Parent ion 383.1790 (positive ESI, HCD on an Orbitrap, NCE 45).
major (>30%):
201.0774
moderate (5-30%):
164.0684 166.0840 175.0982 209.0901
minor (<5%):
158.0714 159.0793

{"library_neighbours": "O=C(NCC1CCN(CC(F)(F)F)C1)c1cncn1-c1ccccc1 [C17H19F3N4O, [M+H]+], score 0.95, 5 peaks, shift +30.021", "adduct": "[M+H]+", "neutral_mass": "382.1729", "candidate_formulas": "C18H29ClF2O4 (-1.4 ppm), C13H26F4N2O6 (-2.6 ppm), C17H21F3N6O (-3.1 ppm), C19H24F6O (-3.7 ppm), C13H26N4O9 (+4.6 ppm); 44 CHNOPSFCl formulas within 5 ppm", "formula": "C17H21F3N6O", "fragments": "209.0901 C8H12F3N2O+, 201.0774 C10H9N4O+, 175.0982 C9H11N4+, 166.0840 C7H11F3N+, 164.0684 C7H9F3N+", "smiles": "O=C(NCc1ccnc(-n2ccnc2)c1)NCC1CCN(CC(F)(F)F)C1"}
